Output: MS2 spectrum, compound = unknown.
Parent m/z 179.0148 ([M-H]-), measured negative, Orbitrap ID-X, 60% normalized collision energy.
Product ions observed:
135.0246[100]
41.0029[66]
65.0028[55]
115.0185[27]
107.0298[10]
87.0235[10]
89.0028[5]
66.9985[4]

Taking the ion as [M-H]-, the neutral mass is 179.0148 + 1.0073 = 180.0221 Da.
Note: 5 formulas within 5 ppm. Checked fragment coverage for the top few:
C7H7F3S +0.1 ppm, 5%
C6H10Cl2N2 -0.2 ppm, 11%
C9H5FO3 -1.1 ppm, 100%
C5H4N6S +1.5 ppm, 0%
C4H6ClFN4O +3.7 ppm, 60%
The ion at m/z 135.0246 discriminates the candidates: C9H5FO3 gives C8H4FO-, while C4H6ClFN4O offers no subformula.
The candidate C9H5FO3 wins on explained fragment intensity; error -1.1 ppm, RDBE 7.
Main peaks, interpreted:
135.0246 C8H4FO-, loss of carbon dioxide (CO2)
115.0185 C8H3O-, loss of CHFO2
107.0298 C7H4F-, loss of C2O3
87.0235 C7H3-, loss of C2HFO3
Fragment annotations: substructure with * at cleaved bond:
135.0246 *c1coc2cc(F)ccc12
115.0185 *c1ccc2c(*)coc2c1
Annotation: O=C(O)c1coc2cc(F)ccc12, C9H5FO3
